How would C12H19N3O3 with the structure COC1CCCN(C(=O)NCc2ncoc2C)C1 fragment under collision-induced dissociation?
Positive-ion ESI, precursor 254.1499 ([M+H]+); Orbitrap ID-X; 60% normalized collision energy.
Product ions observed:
42.034: 20, 43.018: 10, 55.054: 17
56.049: 30, 67.054: 14, 69.033: 13
70.065: 58, 71.049: 6, 82.065: 18
84.080: 100, 96.044: 44, 110.060: 8
